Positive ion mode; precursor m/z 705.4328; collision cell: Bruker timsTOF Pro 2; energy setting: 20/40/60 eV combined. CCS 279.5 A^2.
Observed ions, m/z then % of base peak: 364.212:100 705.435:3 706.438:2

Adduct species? [2M+Na]+
Which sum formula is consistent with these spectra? C19H27N5O
